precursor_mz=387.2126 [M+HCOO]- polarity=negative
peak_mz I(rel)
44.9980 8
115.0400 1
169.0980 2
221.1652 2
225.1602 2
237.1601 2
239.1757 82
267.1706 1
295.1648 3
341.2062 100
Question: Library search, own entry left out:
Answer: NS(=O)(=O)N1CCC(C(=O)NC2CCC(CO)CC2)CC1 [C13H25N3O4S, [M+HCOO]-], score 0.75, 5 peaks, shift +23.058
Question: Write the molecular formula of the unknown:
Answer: C17H30N2O5
Question: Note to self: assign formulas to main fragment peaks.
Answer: 341.2062 C17H29N2O5-, 239.1757 C13H23N2O2-, 44.9980 CHO2-
Question: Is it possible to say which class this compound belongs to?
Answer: Oxirane carboxylic acids and derivatives
Question: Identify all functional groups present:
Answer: ester; amide; epoxide
Question: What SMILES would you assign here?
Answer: CCOC(=O)C1OC1C(=O)NC(CC(C)C)C(=O)NCCC(C)C
Question: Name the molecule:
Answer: Aloxistatin
Question: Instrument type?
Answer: Orbitrap ID-X
Question: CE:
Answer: 20% (normalized)
